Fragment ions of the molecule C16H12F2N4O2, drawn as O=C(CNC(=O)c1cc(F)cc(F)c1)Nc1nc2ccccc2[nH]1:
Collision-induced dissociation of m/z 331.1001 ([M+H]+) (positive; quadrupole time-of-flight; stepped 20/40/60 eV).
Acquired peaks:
high (above 30% of base peak) | 134.0716
mid (5-30%) | 141.0153 331.1008 113.0199 146.0715 92.0497
Ion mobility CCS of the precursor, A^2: 179.4
